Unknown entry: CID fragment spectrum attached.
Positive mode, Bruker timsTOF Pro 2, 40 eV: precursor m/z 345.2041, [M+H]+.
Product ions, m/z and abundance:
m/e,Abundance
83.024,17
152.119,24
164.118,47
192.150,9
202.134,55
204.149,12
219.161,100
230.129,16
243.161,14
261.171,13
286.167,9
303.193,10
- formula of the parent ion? C17H25N6O2+
- Identify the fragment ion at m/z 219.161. C12H19N4+
- Which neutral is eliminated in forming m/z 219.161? C5H6N2O2
- What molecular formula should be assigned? C17H24N6O2
- Functional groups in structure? amide, aniline nitrogen, pyrrolidine, pyrimidine
- Report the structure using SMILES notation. CCc1cc(CC)nc(N2CCC(NC(C)=O)(c3nc(C)no3)C2)n1
- So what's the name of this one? N-[1-(4,6-diethylpyrimidin-2-yl)-3-(3-methyl-1,2,4-oxadiazol-5-yl)pyrrolidin-3-yl]acetamide
